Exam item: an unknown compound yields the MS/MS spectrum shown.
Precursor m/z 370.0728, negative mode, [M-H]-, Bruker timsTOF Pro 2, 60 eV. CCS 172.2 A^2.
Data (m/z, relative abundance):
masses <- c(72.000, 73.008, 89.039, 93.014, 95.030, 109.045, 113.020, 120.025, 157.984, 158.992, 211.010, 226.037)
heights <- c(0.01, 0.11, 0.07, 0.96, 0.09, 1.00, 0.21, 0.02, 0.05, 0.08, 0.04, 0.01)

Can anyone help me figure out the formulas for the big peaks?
158.992 C6H4FO2S-; 113.020 C6H3F2-; 95.030 C6H4F-; 93.014 C6H2F-; 73.008 C6H-
What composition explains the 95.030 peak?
C6H4F-
Which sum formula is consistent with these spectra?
C17H16F3NO3S
Translate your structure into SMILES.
O=S(=O)(NC1(c2ccc(F)cc2F)CCOCC1)c1cccc(F)c1
